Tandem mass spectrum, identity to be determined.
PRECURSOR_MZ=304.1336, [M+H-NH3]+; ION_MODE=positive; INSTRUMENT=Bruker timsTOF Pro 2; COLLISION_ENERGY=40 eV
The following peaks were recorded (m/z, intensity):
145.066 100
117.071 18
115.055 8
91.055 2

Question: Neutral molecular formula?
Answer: C20H20N2O2
Question: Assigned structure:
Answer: c12ccccc1CC(C(N)=O)N(C(=O)c1ccc3c(c1)CCC3)C2
